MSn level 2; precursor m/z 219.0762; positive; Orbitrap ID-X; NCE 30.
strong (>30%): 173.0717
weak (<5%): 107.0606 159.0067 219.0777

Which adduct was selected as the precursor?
[M+H]+
Which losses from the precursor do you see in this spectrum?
CH2O2 (formic acid (or H2O + CO)) to 173.0717
Which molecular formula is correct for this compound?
C11H10N2O3
Structure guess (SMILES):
O=C(O)CC1=NN(c2ccccc2)C(=O)C1
